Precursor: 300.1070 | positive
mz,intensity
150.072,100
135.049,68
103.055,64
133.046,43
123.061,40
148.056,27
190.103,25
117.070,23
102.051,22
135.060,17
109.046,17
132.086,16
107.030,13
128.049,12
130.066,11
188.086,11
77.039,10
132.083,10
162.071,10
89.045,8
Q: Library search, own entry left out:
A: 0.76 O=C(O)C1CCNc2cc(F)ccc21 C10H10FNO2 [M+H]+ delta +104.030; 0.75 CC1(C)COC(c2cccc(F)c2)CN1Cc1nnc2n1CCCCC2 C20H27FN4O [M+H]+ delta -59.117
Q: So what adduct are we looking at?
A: [M+H]+
Q: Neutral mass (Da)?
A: 299.0991
Q: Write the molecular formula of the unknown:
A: C14H18FNO3S
Q: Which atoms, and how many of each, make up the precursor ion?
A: C14H19FNO3S+
Q: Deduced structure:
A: CC1OCCC1S(=O)(=O)N1CCc2c(F)cccc2C1
Q: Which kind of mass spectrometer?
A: Bruker timsTOF Pro 2
Q: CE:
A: 60 eV
Q: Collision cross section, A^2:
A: 159.8
